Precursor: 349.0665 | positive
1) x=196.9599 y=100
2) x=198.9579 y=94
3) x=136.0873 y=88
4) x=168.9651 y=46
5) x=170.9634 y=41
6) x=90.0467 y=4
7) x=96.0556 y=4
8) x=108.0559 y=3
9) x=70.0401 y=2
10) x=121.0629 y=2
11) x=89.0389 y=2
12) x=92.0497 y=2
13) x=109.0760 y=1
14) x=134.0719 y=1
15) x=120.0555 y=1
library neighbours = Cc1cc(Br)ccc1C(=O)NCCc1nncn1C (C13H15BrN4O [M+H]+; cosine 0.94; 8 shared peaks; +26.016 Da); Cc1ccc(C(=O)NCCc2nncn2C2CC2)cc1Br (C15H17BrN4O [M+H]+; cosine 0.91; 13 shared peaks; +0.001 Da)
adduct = [M+H]+
formula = C15H17BrN4O
fragments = 196.9599 C8H6BrO+, 168.9651 C7H6Br+, 136.0873 C7H10N3+, 96.0556 C4H6N3+, 90.0467 C7H6+
smiles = Cc1c(Br)cccc1C(=O)NCCc1nncn1C1CC1
name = 3-bromo-N-[2-(4-cyclopropyl-4H-1,2,4-triazol-3-yl)ethyl]-2-methylbenzamide
instrument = Bruker timsTOF Pro 2
collision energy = 40 eV
ccs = 176.2
